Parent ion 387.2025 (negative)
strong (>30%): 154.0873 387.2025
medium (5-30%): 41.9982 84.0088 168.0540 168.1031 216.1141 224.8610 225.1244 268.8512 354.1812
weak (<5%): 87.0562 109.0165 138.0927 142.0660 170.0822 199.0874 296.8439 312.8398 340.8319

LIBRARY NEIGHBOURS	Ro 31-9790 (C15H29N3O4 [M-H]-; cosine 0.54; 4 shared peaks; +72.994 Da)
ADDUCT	[M-H]-
CANDIDATE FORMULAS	C17H34F2O5S (+0.7 ppm), C19H31F2N2O2P (+1.7 ppm), C20H28N4O4 (-3.3 ppm); 34 CHNOPSFCl formulas within 5 ppm
FORMULA	C20H28N4O4
FRAGMENTS	354.1812 C20H24N3O3-, 225.1244 C11H17N2O3-, 154.0873 C8H12NO2-
SMILES	CNC(=O)C(Cc1c[nH]c2ccccc12)NC(=O)C(CC(=O)NO)CC(C)C
NAME	Ilomastat
INSTRUMENT	Orbitrap ID-X
COLLISION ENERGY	NCE 20/30/60 merged
